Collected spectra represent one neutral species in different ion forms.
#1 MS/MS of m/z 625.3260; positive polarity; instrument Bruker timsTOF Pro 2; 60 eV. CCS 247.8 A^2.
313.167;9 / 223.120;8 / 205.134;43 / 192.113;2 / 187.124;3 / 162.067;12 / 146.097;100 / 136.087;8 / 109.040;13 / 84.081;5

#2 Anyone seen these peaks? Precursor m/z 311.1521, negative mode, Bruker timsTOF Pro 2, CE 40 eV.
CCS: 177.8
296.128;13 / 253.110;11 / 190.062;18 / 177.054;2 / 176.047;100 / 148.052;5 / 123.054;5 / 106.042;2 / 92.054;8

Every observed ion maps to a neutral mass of 312.1594 from 625.3260 as [2M+H]+, 312.1594 from 311.1521 as [M-H]-.
Write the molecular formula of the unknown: C17H20N4O2. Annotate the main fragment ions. from the [2M+H]+ precursor, 313.167 C17H21N4O2+; 205.134 C12H17N2O+; 162.067 C8H8N3O+; 146.097 C10H12N+; 109.040 C5H5N2O+. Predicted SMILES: Cc1cc(C(=O)N(C)C2CCCN(c3ccccc3)C2=O)[nH]n1.
